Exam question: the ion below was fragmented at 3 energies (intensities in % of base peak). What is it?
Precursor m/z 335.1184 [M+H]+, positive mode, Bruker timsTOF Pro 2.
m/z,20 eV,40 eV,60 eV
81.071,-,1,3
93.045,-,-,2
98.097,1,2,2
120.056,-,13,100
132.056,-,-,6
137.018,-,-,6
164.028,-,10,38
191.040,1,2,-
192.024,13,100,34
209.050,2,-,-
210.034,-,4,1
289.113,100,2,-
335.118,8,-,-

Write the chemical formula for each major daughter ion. 289.113 C14H17N4OS+, 192.024 C8H6N3OS+, 164.028 C7H6N3S+
So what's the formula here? C15H18N4O3S
Proposed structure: Cn1cc(-c2nc(C(=O)NC3(C(=O)O)CCCCC3)cs2)cn1
